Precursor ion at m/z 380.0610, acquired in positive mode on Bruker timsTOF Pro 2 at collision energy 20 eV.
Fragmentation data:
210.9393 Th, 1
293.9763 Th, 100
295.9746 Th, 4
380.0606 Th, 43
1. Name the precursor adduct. [M+H]+
2. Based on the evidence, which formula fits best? C16H18BrN3O3
3. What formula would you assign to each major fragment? 293.9763 C12H9BrNO3+
4. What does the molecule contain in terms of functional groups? amide; primary amine; benzene ring; pyrrolidine; aryl bromide
5. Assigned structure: Cc1cc(COc2ccc(C(=O)N3CCC(N)C3)cc2Br)no1
